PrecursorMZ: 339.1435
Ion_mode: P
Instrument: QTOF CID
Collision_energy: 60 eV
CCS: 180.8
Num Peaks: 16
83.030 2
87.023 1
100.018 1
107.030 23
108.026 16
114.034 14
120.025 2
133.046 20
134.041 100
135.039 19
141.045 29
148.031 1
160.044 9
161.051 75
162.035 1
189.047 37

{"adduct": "[M+H]+", "fragments": "189.047 C10H6FN2O+, 161.051 C9H6FN2+, 160.044 C6H6F2N2O+, 141.045 C9H5N2+, 134.041 C8H5FN+, 107.030 C7H4F+", "formula": "C16H17F3N4O", "groups": "amide, tertiary amine, benzene ring, piperazine, pyrazole, aryl fluoride", "smiles": "O=C(c1ccc(-n2cccn2)c(F)c1)N1CCN(CC(F)F)CC1"}
